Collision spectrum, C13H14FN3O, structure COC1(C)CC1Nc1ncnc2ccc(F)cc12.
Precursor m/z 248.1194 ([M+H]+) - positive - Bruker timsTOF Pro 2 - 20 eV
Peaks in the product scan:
mz: [85.0652,164.0625,176.0626,178.0788,190.0791,199.0675,216.0941,248.1201]
I: [0.165,1.000,0.037,0.046,0.032,0.036,0.251,0.531]
ann: ["C5H9O+","C8H7FN3+","C9H7FN3+","C9H9FN3+","C10H9FN3+","C12H8FN2+","C12H11FN3+","C13H15FN3O+"]
